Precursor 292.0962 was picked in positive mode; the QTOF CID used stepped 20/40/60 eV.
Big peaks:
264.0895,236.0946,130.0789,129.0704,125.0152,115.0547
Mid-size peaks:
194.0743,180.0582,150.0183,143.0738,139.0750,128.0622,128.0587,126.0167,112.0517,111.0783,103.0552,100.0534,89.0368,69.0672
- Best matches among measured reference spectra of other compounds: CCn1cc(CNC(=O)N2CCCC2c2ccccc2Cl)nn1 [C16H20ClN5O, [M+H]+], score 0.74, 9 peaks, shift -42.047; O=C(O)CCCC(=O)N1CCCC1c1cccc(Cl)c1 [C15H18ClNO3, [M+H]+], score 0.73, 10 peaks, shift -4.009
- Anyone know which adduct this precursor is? [M+H]+
- Formula: C13H14ClN5O
- Sum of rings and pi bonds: 9
- Functional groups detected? amide, benzene ring, aryl chloride
- What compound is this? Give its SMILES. C1C(Cc2ccccc2Cl)CN1C(=O)Cn1cnnn1
